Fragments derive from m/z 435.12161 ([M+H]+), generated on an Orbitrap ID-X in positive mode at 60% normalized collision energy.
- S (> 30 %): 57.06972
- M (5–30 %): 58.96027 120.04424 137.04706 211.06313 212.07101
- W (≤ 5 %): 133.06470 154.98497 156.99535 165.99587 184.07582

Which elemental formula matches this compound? C20H22N2O7S
For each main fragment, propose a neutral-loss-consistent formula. 165.99587 C7H4NO2S+; 120.04424 C7H6NO+; 57.06972 C4H9+
Characteristic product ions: 57.06972 = butyl cation
What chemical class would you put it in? Benzenoids > Benzene and substituted derivatives > Benzoic acids and derivatives
Annotated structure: CC(C)(C)C(=O)Oc1ccc(S(=O)(=O)Nc2ccccc2C(=O)NCC(=O)O)cc1
Common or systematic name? Sivelestat
